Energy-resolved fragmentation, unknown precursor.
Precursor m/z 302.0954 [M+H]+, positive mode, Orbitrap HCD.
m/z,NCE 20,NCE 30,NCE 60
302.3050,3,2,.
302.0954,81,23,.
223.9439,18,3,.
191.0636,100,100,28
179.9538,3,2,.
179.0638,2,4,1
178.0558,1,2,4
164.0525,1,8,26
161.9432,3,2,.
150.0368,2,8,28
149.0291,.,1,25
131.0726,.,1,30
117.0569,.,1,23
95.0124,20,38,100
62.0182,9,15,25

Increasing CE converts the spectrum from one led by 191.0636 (C10H11N2S+) to one led by 95.0124 (C5H3O2+).
Q: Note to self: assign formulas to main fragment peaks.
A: 191.0636 C10H11N2S+, 95.0124 C5H3O2+
Q: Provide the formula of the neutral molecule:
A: C15H15N3O2S
Q: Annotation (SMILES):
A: Cn1cc(-c2ccc(CCNC(=O)c3ccoc3)s2)cn1
